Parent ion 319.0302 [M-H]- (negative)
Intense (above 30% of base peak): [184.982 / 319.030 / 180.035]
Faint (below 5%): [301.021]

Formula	C15H13ClN2O2S
Precursor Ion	C15H12ClN2O2S-
Fragments	301.021 C15H10ClN2OS-
Neutral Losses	H2O (water) to 301.021
Groups	ketone; thioether; benzene ring; pyrimidine; aryl chloride
Smiles	O=C(CSc1nc(=O)[nH]c2c1CCC2)c1ccc(Cl)cc1
Instrument	Orbitrap ID-X
Collision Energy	NCE 20
